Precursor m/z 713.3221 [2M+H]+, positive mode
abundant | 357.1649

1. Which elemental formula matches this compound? C15H19F3N6O
2. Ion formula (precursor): C30H39F6N12O2+
3. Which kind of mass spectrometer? Bruker timsTOF Pro 2
4. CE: 20 eV
5. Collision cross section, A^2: 243.7
